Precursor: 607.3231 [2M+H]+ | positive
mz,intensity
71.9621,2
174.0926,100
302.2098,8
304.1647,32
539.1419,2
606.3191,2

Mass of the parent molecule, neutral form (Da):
303.1583
Give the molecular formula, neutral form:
C16H21N3O3
Output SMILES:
c1cc(CNC(=O)C2CC(O)CN2)ccc1N1CCCC1=O
Which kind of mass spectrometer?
Bruker timsTOF Pro 2
Energy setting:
40 eV
CCS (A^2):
231.8
